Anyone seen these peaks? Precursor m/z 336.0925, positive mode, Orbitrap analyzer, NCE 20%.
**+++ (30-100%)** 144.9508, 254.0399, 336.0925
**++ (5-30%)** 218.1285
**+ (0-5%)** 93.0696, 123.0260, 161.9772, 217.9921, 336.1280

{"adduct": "[M+H]+", "candidate_formulas": "C16H18ClN3OS (-2.1 ppm), C9H18FNO11 (-3.5 ppm), C11H21ClF2NO4P (-3.7 ppm), C13H18FNO6S (+4.0 ppm), C10H23Cl2N3O3S (+4.5 ppm); 39 CHNOPSFCl formulas within 5 ppm", "formula": "C16H18ClN3OS", "groups": "amide; piperidine; pyrrolidine; thiophene; pyrazole; aryl chloride", "smiles": "Cc1cnn(C2CC3CCC(C2)N3C(=O)c2ccc(Cl)s2)c1"}
